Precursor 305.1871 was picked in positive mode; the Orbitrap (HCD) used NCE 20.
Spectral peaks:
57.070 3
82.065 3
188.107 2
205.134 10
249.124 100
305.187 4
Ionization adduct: [M+H]+
Deduce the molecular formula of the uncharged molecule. C17H24N2O3
What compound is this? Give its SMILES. COc1cccc(N2CC3CC2CN3C(=O)OC(C)(C)C)c1
